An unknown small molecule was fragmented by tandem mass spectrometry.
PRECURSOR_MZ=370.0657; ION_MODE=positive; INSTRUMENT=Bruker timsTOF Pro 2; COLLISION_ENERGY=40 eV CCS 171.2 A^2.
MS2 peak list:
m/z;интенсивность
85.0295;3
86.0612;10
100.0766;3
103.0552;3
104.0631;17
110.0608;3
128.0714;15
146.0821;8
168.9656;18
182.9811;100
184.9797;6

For [M+H]+ the neutral molecule weighs 370.0657 - 1.0073 = 369.0584.
Allowing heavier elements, C16H20BrNO4 fits at +2.3 ppm (RDBE 7).
Which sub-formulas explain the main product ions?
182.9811 C8H8Br+, loss of C8H13NO4
168.9656 C7H6Br+, loss of C9H15NO4
146.0821 C6H12NO3+, loss of C10H9BrO
128.0714 C6H10NO2+, loss of C10H11BrO2
104.0631 C8H8+, loss of C8H13BrNO4
86.0612 C4H8NO+, loss of C12H13BrO3
85.0295 C4H5O2+, loss of C12H16BrNO2
Substructures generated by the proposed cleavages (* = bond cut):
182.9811 *C(C)c1ccccc1Br
168.9656 *C(*)c1ccccc1Br
146.0821 *N1CCOC(CC(=O)O)C1
104.0631 *c1ccccc1C(*)C
Note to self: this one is CC(CC(=O)N1CCOC(CC(=O)O)C1)c1ccccc1Br, C16H20BrNO4.
